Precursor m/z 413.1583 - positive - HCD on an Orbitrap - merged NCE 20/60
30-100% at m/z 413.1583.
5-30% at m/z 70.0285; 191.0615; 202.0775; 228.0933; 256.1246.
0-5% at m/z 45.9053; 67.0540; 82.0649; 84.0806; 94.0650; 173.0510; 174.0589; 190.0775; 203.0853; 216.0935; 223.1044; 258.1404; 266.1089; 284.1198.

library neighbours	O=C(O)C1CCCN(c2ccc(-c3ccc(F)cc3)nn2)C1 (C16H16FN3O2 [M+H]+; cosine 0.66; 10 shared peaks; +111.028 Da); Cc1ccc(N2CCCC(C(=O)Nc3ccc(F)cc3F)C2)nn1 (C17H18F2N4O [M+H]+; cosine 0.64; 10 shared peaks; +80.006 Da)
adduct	[M+H]+
formula	C22H19F3N4O
precursor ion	C22H20F3N4O+
fragments	256.1246 C15H15FN3+; 228.0933 C13H11FN3+; 202.0775 C11H9FN3+; 191.0615 C10H8FN2O+; 70.0285 C3H4NO+
smiles	O=C(Nc1cc(F)cc(F)c1)C1CCCN(c2ccnc(-c3ccc(F)cc3)n2)C1
